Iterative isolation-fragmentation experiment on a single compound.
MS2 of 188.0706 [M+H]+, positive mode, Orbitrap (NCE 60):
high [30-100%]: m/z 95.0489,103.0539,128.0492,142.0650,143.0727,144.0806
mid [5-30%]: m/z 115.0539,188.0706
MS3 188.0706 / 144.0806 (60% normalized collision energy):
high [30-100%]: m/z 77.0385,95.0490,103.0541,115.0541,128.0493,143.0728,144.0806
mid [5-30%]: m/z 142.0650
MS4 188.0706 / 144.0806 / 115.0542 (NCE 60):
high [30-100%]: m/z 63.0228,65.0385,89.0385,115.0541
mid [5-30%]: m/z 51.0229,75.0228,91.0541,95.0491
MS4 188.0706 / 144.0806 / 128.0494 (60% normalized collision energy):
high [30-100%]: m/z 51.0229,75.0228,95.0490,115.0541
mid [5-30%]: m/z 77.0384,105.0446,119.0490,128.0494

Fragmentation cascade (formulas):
C11H10NO2+, minus CO2 gives C10H10N+, minus CH3N gives C9H7+
C11H10NO2+, minus CO2 gives C10H10N+, minus CH4 gives C9H6N+
Q: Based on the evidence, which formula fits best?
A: C11H9NO2
Q: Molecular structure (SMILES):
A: n1c(C)ccc2cc(C(=O)O)ccc12
Q: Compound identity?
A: 2-methylquinoline-6-carboxylic acid
